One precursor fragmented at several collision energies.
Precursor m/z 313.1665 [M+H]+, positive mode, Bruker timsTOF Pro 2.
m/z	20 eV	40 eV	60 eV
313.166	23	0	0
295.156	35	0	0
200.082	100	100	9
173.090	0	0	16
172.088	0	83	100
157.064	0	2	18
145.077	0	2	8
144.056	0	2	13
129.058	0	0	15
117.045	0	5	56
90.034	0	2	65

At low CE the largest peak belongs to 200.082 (C11H10N3O+); by high CE, 172.088 (C10H10N3+) is largest.
Fragments: 295.156 C17H19N4O+, 200.082 C11H10N3O+, 172.088 C10H10N3+, 157.064 C11H9O+, 144.056 C8H6N3+, 129.058 C9H7N+, 90.034 C6H4N+
Formula: C17H20N4O2
Smiles: CCc1nc(-c2ccc(C(=O)N3CC(O)C4(CC4)C3)cc2)n[nH]1
